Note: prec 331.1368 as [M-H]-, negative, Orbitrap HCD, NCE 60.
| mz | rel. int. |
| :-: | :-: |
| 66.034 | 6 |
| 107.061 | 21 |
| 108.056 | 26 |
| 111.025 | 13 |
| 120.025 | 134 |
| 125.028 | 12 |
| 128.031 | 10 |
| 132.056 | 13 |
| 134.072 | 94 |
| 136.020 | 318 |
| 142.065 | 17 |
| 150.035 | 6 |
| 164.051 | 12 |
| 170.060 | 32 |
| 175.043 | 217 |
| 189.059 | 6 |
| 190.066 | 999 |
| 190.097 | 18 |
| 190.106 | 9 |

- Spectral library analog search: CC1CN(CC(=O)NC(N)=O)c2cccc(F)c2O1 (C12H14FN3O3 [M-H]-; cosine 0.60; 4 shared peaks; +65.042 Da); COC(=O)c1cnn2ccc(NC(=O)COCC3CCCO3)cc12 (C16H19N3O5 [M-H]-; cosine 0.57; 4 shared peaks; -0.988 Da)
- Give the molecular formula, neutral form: C17H18F2N4O
- What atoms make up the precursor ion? C17H17F2N4O-
- Annotate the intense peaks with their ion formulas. 170.060 C11H8NO-, 134.072 C7H8N3-, 120.025 C7H3FN-
- Unsaturation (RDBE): 10
- Predicted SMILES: Cc1ccc(N2CCCC(C(=O)Nc3ccc(F)cc3F)C2)nn1
